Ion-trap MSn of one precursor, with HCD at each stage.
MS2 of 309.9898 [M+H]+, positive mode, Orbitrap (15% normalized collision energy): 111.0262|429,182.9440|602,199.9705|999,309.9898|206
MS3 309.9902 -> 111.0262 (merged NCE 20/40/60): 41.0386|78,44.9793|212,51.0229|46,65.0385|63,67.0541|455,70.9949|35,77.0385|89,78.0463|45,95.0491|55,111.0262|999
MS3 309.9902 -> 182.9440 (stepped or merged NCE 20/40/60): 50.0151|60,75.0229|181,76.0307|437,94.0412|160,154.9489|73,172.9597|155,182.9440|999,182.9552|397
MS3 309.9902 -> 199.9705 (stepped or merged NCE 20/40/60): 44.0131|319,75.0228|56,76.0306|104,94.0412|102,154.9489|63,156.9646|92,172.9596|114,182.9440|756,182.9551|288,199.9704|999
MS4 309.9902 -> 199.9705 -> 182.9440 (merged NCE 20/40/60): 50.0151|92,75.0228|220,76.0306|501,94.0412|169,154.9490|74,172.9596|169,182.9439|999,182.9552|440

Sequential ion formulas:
C13H13BrNOS+ -(C7H6BrNO)-> C6H7S+
C13H13BrNOS+ -(C6H9NS)-> C7H4BrO+
C13H13BrNOS+ -(C6H6S)-> C7H7BrNO+ -(H3N)-> C7H4BrO+
Which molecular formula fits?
C13H12BrNOS
Write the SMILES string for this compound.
O=C(NCCc1cccs1)c1ccccc1Br
